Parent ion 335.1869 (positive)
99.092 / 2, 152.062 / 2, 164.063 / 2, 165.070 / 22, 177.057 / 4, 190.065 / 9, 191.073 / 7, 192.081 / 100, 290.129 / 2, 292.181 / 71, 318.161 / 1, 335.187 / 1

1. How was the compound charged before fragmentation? [M+H]+
2. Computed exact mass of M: 334.1794
3. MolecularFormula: C20H22N4O
4. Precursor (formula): C20H23N4O+
5. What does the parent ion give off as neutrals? CHNO (isocyanic acid) to 292.181
6. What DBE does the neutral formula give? 12
7. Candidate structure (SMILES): N#Cc1ccccc1-c1ccc(CN2CCCN(C(N)=O)CC2)cc1
8. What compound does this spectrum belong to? 4-({2'-cyano-[1,1'-biphenyl]-4-yl}methyl)-1,4-diazepane-1-carboxamide
9. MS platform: Bruker timsTOF Pro 2
10. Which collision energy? stepped 20/40/60 eV
11. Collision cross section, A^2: 178.8
